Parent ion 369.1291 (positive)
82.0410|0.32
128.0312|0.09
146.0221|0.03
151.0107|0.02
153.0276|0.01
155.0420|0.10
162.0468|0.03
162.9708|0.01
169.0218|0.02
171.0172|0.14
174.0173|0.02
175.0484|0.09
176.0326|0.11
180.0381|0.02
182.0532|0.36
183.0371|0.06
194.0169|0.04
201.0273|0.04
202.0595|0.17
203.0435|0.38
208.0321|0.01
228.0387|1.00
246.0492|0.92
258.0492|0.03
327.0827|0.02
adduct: [M+H]+
neutral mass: 368.1209
formula: C15H15F3N6O2
precursor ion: C15H16F3N6O2+
fragments: 258.0492 C10H7F3N3O2+, 246.0492 C9H7F3N3O2+, 228.0387 C9H5F3N3O+, 202.0595 C8H7F3N3+
groups: pyridine; pyrimidine; trifluoromethyl
smiles: c1(C(F)(F)F)ccc2c(=O)n(Cc3ncnn3C(C)C)c(=O)n(C)c2n1
instrument: Bruker timsTOF Pro 2
collision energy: 60 eV
ccs: 179.6
